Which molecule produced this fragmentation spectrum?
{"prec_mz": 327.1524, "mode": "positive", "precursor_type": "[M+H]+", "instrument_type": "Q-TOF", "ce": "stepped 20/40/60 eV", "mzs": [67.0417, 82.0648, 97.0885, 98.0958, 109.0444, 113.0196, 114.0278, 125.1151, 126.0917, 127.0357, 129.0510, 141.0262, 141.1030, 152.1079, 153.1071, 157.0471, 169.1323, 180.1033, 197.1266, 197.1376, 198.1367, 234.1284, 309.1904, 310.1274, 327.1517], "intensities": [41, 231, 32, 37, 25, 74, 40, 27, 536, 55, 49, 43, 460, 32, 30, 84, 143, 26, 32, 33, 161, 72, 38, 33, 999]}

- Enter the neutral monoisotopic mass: 326.1442
- Formula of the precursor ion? C16H21F2N2O3+
- Major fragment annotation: 198.1367 C10H18N2O2+, 169.1323 C9H17N2O+, 141.1030 C7H13N2O+, 126.0917 C7H12NO+, 82.0648 C5H8N+
- How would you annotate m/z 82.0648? C5H8N+
- Which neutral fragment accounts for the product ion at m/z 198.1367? C6H3F2O
- Elemental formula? C16H20F2N2O3
- RDBE: 7
- Which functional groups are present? amide; benzene ring; piperidine; aryl fluoride
- In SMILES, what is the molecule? CC(Oc1ccc(F)c(F)c1)C(=O)N1CCC(CC(N)=O)CC1
- Which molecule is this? 2-{1-[2-(3,4-difluorophenoxy)propanoyl]piperidin-4-yl}acetamide
